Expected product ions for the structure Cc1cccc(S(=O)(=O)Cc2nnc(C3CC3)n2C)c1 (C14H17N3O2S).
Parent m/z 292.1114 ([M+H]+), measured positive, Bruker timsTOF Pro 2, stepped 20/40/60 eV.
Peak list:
strong (>30%): 292.1121 137.0951 136.0875 122.0719
medium (5-30%): 81.0448 152.0825
weak (<5%): 96.0685 95.0606 110.0715 111.0792 97.0636
